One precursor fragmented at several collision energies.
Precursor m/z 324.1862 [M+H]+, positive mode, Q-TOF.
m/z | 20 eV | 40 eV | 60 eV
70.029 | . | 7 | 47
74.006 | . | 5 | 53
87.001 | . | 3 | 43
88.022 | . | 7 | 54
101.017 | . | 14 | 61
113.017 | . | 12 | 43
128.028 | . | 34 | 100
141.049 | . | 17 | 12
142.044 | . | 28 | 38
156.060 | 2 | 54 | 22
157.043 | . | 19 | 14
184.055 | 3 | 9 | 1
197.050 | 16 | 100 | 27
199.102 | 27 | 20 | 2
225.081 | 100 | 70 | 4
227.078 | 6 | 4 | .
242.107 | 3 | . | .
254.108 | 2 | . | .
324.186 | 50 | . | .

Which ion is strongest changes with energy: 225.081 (C9H13N4OS+) at the low end, 128.028 (C4H6N3S+) at the high end.
FORMULA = C15H25N5OS
SMILES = CCCC1CC1NC(=O)N1CCCN(c2nc(C)ns2)CC1
